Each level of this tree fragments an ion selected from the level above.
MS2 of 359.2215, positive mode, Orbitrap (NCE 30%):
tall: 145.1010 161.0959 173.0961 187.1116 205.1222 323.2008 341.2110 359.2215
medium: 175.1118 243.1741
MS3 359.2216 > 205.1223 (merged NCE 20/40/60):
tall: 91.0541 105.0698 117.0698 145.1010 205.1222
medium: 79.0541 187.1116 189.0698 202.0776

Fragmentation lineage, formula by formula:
C22H31O4+ -(C9H14O2)-> C13H17O2+
- Which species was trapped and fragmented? [M+H]+
- Give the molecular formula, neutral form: C22H30O4
- What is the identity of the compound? Canrenoic acid
- Assigned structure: CC12CCC(=O)C=C1C=CC1C2CCC2(C)C1CCC2(O)CCC(=O)O
